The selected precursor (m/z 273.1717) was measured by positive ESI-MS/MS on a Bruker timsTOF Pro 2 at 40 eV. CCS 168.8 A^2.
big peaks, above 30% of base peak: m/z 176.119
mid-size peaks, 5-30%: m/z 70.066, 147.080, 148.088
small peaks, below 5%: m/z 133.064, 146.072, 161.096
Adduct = [M+H]+
Neutral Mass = 272.1637
Precursor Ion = C15H21N4O+
Fragments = 176.119 C10H14N3+, 148.088 C8H10N3+, 70.066 C4H8N+
Diagnostic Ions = 70.066 = pyrrolinium (proline/pyrrolidine immonium)
Formula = C15H20N4O
Rdbe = 8
Groups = amide, secondary amine, benzene ring, pyrrolidine, imidazole
Smiles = CCn1c(NC(=O)C2CCCN2)nc2cc(C)ccc21
